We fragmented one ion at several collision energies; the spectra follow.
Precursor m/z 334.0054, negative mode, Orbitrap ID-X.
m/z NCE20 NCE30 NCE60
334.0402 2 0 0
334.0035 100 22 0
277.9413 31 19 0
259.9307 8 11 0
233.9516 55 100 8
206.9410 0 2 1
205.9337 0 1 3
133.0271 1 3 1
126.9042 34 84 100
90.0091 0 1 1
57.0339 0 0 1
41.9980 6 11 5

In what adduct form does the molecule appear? [M-H]-
Deduce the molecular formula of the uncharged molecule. C10H14IN3O2
What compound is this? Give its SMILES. CC(C)(C)OC(=O)N1Cc2[nH]nc(I)c2C1
